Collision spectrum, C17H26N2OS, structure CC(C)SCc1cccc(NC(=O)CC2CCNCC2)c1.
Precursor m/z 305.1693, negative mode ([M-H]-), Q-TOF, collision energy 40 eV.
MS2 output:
* 230.142;999 <C14H18N2O->
* 132.045;179 <C8H6NO->
* 305.169;132 <C17H25N2OS->
* 105.058;83 <C7H7N->
* 180.085;54 <C10H14NS->
* 106.066;38 <C7H8N->
Ion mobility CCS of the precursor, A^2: 183.9
